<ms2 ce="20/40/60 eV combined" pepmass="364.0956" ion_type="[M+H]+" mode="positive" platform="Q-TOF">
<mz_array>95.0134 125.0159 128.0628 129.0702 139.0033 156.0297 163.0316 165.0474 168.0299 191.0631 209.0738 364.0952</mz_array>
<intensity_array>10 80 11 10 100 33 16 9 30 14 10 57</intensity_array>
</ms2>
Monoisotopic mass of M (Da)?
363.0874
Elemental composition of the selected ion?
C18H19ClNO5+
State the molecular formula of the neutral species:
C18H18ClNO5
Note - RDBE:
10
Key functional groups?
carboxylic acid, amide, benzene ring, furan, aryl chloride
Molecular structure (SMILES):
C1COCCC1(CNC(=O)c1ccc(C(=O)O)o1)c1ccccc1Cl
Assigned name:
5-({[4-(2-chlorophenyl)oxan-4-yl]methyl}carbamoyl)furan-2-carboxylic acid
